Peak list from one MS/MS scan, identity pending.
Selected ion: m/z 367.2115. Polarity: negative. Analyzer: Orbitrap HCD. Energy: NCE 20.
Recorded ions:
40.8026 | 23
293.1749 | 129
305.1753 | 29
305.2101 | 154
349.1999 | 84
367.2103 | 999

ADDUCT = [M-H]-
FORMULA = C20H32O6
SMILES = C=C1CCC2C(C)(CO)C(O)CCC2(C)C1CC=C(C(=O)O)C(O)CO
